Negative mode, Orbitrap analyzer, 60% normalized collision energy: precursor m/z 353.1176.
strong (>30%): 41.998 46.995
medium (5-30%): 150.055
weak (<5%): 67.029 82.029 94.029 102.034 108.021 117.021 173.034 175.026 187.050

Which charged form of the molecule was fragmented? [M-H]-. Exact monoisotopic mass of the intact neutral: 354.1249. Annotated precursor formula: C16H21N2O5S-. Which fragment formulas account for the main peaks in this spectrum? 46.995 CH3S-; 41.998 CNO-. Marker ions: 41.998 = cyanate. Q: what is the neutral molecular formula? C16H22N2O5S. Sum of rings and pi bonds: 7. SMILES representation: COC(=O)C(CCSC)NC(=O)CNC(=O)c1ccc(OC)cc1.
